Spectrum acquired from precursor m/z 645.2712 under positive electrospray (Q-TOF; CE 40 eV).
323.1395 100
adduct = [2M+H]+
neutral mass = 322.1317
formula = C19H18N2O3
fragments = 323.1395 C19H19N2O3+
